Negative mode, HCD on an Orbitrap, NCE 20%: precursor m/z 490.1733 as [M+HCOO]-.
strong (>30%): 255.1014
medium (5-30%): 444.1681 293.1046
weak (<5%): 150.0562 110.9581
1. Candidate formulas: C24H23N5O4 (+0.2 ppm), C10H25F5N9O3P (+2.9 ppm), C23H34Cl2FNS (-5.0 ppm); 88 CHNOPSFCl formulas within 5 ppm
2. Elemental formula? C24H23N5O4
3. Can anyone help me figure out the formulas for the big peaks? 444.1681 C24H22N5O4-
4. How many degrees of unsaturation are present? 16
5. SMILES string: COc1ccc(-c2nnc(COc3ccc(NC(=O)c4n[nH]c5c4CCCC5)cc3)o2)cc1
